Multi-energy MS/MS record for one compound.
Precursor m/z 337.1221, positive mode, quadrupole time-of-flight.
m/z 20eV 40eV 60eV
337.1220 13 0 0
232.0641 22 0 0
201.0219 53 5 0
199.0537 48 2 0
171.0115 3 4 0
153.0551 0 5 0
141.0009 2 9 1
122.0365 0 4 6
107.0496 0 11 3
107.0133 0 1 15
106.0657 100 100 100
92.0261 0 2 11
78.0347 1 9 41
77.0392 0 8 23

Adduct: [M+H]+
Fragments: 232.0641 C9H14NO4S+, 201.0219 C8H9O4S+, 199.0537 C8H11N2O2S+, 107.0496 C7H7O+, 106.0657 C7H8N+, 92.0261 C6H4O+, 78.0347 C5H4N+, 77.0392 C6H5+
Formula: C16H20N2O4S
Smiles: c1cc(OC)c(S(=O)(=O)N(C)C(C)c2ccccn2)c(OC)c1
Name: 2,6-dimethoxy-N-methyl-N-[1-(pyridin-2-yl)ethyl]benzene-1-sulfonamide
